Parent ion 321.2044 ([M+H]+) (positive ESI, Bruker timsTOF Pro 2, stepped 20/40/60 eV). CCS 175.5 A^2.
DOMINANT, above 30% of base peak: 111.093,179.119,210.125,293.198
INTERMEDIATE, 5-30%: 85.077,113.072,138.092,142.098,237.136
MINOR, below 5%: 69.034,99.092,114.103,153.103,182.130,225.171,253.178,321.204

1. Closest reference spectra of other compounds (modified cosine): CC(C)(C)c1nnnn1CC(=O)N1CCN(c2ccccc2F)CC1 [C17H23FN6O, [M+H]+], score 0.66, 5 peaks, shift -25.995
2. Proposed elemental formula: C15H24N6O2
3. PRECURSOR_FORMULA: C15H25N6O2+
4. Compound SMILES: CC(C)(C)c1nnnn1CC(=O)N1CCN(C(=O)C2CC2)CC1
